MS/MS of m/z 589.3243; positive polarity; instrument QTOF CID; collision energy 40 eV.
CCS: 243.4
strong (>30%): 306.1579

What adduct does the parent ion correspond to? [2M+Na]+. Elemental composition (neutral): C17H21N3O.
